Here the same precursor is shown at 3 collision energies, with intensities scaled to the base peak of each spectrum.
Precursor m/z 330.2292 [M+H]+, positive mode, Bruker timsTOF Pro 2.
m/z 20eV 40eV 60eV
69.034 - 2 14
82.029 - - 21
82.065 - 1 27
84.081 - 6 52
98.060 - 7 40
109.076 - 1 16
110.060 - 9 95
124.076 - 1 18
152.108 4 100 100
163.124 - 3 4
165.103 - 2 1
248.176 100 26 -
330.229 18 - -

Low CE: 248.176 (C14H22N3O+) most intense. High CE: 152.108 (C9H14NO+) most intense.
Major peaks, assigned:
248.176 C14H22N3O+, 152.108 C9H14NO+, 124.076 C7H10NO+, 110.060 C6H8NO+, 109.076 C6H9N2+, 98.060 C5H8NO+, 84.081 C5H10N+, 82.065 C5H8N+
Molecular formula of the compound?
C18H27N5O
Tentative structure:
Cc1cc(C)n(CC2CCCN2C(=O)CCCn2ccnc2C)n1
